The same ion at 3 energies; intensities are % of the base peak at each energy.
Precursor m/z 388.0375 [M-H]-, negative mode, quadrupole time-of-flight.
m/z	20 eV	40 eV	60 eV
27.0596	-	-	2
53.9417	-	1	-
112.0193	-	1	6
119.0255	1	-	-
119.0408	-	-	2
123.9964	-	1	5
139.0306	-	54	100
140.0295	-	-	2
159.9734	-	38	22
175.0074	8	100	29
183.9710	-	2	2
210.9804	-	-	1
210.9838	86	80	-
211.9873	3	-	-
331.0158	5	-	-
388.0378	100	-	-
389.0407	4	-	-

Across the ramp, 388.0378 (C17H12Cl2N5O2-) is the base peak at the low end and 139.0306 (C9H3N2-) at the high end.
{"fragments": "210.9838 C9H5Cl2N2-, 175.0074 C9H4ClN2-, 139.0306 C9H3N2-", "formula": "C17H13Cl2N5O2", "smiles": "CNC(=O)c1cccc(NC(=O)c2ccn(-c3ccc(Cl)cc3Cl)n2)n1"}
